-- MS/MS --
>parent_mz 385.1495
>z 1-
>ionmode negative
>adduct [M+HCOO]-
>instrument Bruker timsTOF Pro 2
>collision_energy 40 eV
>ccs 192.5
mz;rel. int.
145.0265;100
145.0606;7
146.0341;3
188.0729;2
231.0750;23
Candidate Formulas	C16H19F3N4O (+0.6 ppm), C15H30Cl2N2S (+1.8 ppm), C19H18F2N4 (+4.0 ppm), C18H28O2S2 (-5.2 ppm), C14H25FO8 (-6.0 ppm); 53 CHNOPSFCl formulas within 10 ppm
Formula	C16H19F3N4O
Rdbe	8
Smiles	O=C(NCCc1ccnn1C)NC(C)c1ccc(C(F)(F)F)cc1
Name	3-[2-(1-methyl-1H-pyrazol-5-yl)ethyl]-1-[(1R)-1-[4-(trifluoromethyl)phenyl]ethyl]urea
